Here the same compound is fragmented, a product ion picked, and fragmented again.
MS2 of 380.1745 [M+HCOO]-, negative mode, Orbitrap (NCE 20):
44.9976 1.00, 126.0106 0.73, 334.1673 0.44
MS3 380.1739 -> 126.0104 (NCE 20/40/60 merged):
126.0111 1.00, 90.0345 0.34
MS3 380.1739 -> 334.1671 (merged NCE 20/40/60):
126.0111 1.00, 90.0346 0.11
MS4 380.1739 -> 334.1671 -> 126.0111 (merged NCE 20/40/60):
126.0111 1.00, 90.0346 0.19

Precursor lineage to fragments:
C19H27ClN3O3- -(CH2O2)-> C18H25ClN3O- -(C12H20N2O)-> C6H5ClN-
FORMULA	C18H26ClN3O
SMILES	O=C(NCC1CCN(C2CCCC2)CC1)Nc1ccccc1Cl
NAME	1-(2-Chlorophenyl)-3-((1-cyclopentylpiperidin-4-yl)methyl)urea
